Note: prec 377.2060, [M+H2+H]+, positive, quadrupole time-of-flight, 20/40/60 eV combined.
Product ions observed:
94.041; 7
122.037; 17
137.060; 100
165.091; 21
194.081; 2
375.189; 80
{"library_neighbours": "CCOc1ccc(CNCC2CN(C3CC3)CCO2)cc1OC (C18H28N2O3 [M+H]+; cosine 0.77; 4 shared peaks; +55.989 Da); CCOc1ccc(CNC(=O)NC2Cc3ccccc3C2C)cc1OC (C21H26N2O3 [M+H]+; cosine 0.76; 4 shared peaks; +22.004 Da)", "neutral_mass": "374.1817", "candidate_formulas": "C14H31ClN2O7 (+2.9 ppm), C18H25F3N2O3 (+3.6 ppm), C20H32ClFOS (-4.2 ppm); 72 CHNOPSFCl formulas within 10 ppm", "formula": "C18H25F3N2O3", "precursor_ion": "C18H28F3N2O3+", "fragments": "165.091 C10H13O2+; 137.060 C8H9O2+; 122.037 C7H6O2+; 94.041 C6H6O+", "groups": "amide, methoxy, tertiary amine, benzene ring, piperidine, trifluoromethyl", "smiles": "CCOc1ccc(CNC(=O)C2CCN(CC(F)(F)F)CC2)cc1OC", "name": "N-[(4-ethoxy-3-methoxyphenyl)methyl]-1-(2,2,2-trifluoroethyl)piperidine-4-carboxamide"}
